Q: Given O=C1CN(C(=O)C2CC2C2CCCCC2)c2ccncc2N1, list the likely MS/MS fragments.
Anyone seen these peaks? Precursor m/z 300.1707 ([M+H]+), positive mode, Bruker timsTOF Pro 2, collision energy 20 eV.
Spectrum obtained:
mass=150.0668, rel=100, ann=C7H8N3O+
mass=300.1714, rel=56, ann=C17H22N3O2+
mass=133.1019, rel=11, ann=C10H13+
mass=91.0554, rel=5, ann=C7H7+
mass=151.1125, rel=3, ann=C10H15O+
Ion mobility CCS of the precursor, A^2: 181.7
